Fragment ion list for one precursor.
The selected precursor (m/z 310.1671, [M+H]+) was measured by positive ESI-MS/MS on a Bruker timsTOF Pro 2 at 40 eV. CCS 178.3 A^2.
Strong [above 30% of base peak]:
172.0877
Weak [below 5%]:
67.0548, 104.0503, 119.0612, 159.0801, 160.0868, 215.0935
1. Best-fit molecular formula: C17H19N5O
2. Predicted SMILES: N#CC1(C(=O)NCCc2nc(-c3ccccc3)n[nH]2)CCCC1
